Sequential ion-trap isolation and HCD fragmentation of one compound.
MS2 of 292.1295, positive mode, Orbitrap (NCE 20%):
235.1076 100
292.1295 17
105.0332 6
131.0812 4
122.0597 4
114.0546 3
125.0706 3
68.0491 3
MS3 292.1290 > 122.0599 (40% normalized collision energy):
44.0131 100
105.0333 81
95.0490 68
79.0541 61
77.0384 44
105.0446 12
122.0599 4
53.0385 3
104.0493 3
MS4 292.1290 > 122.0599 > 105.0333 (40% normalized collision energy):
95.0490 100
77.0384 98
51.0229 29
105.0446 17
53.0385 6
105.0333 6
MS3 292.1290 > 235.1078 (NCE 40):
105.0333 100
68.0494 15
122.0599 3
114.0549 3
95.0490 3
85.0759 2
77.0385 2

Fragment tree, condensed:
C14H18N3O4+ -(C7H10N2O3)-> C7H8NO+ -(H3N)-> C7H5O+
C14H18N3O4+ -(C2H3NO)-> C12H15N2O3+
{"adduct": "[M+H]+", "formula": "C14H17N3O4", "class": "Organic acids and derivatives / Carboxylic acids and derivatives", "smiles": "NCC(=O)N1CC(NC(=O)c2ccccc2)CC1C(=O)O", "name": "Danegaptide"}
